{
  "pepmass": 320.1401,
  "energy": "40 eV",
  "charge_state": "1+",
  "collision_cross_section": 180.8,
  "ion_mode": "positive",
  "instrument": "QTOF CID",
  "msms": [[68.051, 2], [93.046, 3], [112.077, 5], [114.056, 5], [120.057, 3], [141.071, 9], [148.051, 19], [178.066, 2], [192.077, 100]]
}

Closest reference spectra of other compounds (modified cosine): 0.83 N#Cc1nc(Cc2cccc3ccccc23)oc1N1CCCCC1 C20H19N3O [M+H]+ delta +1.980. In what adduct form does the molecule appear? [M+H]+. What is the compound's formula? C19H17N3O2. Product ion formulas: 192.077 C9H10N3O2+; 148.051 C7H6N3O+; 141.071 C11H9+; 120.057 C6H6N3+. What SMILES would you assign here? N#Cc1nc(Cc2cccc3ccccc23)oc1N1CCOCC1.
